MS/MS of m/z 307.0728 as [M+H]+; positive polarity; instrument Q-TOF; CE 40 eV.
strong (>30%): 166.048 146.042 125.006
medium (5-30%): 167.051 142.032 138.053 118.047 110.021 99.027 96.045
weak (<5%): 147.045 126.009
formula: C12H13F3N2O2S
smiles: Cc1ccc(C(=O)NC2CC(=O)N(CC(F)(F)F)C2)s1
name: 5-methyl-N-[5-oxo-1-(2,2,2-trifluoroethyl)pyrrolidin-3-yl]thiophene-2-carboxamide
